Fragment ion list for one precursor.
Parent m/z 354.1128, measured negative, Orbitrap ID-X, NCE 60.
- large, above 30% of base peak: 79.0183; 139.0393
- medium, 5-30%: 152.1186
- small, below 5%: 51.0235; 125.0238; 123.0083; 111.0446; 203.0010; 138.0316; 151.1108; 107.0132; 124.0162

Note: [M-H]- assumed; M = 354.1128 + 1.0073 = 355.1201 Da.
formula_candidates=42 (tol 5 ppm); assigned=C15H21N3O5S; error=-0.3 ppm; rdbe=7
Fragment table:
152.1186 C8H14N3-, loss of C7H6O5S
79.0183 C5H3O-, loss of C10H17N3O4S
Cleavage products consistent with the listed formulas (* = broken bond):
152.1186 *Nc1cc(C(C)CCC)[nH]n1
79.0183 *c1cc(*)c(C)o1
The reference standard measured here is methyl 5-methyl-4-{[3-(pentan-2-yl)-1H-pyrazol-5-yl]sulfamoyl}furan-2-carboxylate, C15H21N3O5S, CCCC(C)c1cc(NS(=O)(=O)c2cc(C(=O)OC)oc2C)n[nH]1.
